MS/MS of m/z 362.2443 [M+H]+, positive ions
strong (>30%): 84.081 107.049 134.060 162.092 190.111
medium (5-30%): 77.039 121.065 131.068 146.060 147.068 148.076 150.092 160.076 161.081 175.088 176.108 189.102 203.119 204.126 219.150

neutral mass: 361.2365
candidate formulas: C13H31N9OS (-0.6 ppm), C20H31N3O3 (+1.3 ppm), C17H32F5NO (-9.4 ppm); 20 CHNOPSFCl formulas within 10 ppm
formula: C20H31N3O3
precursor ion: C20H32N3O3+
fragments: 190.111 C11H14N2O+; 162.092 C10H12NO+; 134.060 C8H8NO+; 107.049 C7H7O+; 84.081 C5H10N+
smiles: COc1cccc(N2CCN(C(C)C(=O)N3CC(C)OC(C)C3)CC2)c1
instrument: Bruker timsTOF Pro 2
collision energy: 60 eV
ccs: 196.1
